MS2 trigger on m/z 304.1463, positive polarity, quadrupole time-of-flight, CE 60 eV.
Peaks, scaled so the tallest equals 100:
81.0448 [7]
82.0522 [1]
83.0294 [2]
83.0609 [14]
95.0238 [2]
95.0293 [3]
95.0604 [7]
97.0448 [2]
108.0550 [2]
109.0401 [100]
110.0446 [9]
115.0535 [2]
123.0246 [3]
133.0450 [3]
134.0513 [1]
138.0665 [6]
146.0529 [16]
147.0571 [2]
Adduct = [M+H]+
Neutral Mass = 303.1383
Formula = C16H18FN3O2
Precursor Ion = C16H19FN3O2+
Fragments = 146.0529 C10H7F+, 109.0401 C5H5N2O+, 83.0609 C4H7N2+
Groups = amide, benzene ring, pyrazole, aryl fluoride
Name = N-{[(2R,3S)-2-(4-fluorophenyl)oxolan-3-yl]methyl}-1-methyl-1H-pyrazole-5-carboxamide
Smiles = c1cc(F)ccc1C1OCCC1CNC(=O)c1ccnn1C
